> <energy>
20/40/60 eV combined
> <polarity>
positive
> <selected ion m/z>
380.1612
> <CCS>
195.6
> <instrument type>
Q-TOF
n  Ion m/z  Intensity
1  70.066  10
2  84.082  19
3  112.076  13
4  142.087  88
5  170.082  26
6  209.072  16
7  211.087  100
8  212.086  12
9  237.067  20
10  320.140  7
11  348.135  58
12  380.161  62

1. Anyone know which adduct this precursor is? [M+H]+
2. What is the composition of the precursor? C21H22N3O4+
3. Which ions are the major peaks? 348.135 C20H18N3O3+; 237.067 C14H9N2O2+; 211.087 C13H11N2O+; 209.072 C13H9N2O+; 170.082 C8H12NO3+; 142.087 C7H12NO2+; 112.076 C6H10NO+; 84.082 C5H10N+
4. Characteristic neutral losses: CH4O (methanol) to 348.135
5. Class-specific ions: 84.082 = tetrahydropyridinium (piperidine type)
6. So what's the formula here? C21H21N3O4
7. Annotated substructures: amide, methoxy, carbamate, benzene ring, piperidine
8. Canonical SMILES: C(=O)(OC)N1CCCC(C(=O)Nc2ccc(-c3nc4ccccc4o3)cc2)C1
